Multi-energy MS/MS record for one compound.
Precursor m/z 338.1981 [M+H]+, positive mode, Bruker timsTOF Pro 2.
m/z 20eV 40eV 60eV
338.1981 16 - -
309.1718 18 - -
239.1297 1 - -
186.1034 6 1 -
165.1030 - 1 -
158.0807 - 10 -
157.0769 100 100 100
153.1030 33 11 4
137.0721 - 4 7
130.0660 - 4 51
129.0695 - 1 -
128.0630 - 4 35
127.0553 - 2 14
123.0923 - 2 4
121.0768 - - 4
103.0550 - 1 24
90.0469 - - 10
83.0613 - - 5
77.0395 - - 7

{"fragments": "309.1718 C18H21N4O+; 157.0769 C10H9N2+; 153.1030 C8H13N2O+; 130.0660 C9H8N+; 128.0630 C10H8+; 127.0553 C10H7+; 103.0550 C8H7+", "formula": "C19H23N5O", "smiles": "Cn1nccc1C1OCCC1CNCc1ccc(-n2cccn2)cc1"}
